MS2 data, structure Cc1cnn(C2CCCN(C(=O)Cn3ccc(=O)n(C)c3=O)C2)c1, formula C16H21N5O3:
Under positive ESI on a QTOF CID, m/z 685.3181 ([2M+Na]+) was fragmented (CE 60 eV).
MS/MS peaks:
	pico 354.1534 intens. 100 = C16H21N5NaO3+
	pico 267.0055 intens. 4
	pico 223.0854 intens. 4
	pico 221.0929 intens. 4
	pico 207.0281 intens. 3
	pico 188.1144 intens. 4
	pico 147.0643 intens. 6
CCS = 240.5
